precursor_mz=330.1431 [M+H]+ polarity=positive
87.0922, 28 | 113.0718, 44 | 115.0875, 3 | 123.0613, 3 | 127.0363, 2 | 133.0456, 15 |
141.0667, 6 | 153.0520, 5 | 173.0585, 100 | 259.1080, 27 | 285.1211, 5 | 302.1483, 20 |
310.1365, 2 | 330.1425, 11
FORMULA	C15H18F3N3O2
FRAGMENTS	302.1483 C14H19F3N3O+; 259.1080 C12H14F3N2O+; 173.0585 C9H8F3+; 113.0718 C5H9N2O+; 87.0922 C4H11N2+
SMILES	c1cc(C(F)(F)F)cc(C)c1CNC(=O)N1CCNC(=O)C1C
INSTRUMENT	Bruker timsTOF Pro 2
COLLISION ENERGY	stepped 20/40/60 eV
CCS	177.7
